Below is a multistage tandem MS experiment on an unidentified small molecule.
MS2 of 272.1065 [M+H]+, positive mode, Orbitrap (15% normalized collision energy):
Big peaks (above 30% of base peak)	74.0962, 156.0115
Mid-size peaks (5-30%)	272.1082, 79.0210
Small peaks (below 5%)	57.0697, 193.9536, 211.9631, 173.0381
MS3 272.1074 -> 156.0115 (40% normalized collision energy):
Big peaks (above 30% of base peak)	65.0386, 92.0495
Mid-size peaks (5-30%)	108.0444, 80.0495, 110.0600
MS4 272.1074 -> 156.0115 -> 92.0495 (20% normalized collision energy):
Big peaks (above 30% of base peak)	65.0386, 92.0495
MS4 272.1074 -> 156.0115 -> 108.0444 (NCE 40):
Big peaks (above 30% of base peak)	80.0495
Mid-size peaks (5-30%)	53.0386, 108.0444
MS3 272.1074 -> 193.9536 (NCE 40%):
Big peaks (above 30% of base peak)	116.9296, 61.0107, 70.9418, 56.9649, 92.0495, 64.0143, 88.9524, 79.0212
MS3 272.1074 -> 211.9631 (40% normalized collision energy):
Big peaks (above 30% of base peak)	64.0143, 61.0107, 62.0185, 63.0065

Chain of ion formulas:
C11H18N3O3S+ -(C5H12N2O)-> C6H6NO2S+ -(O2S)-> C6H6N+
C11H18N3O3S+ -(C5H12N2O)-> C6H6NO2S+ -(OS)-> C6H6NO+
What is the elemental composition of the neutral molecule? C11H17N3O3S
Structure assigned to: Carbutamide
Connectivity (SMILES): CCCCNC(=O)NS(=O)(=O)c1ccc(N)cc1
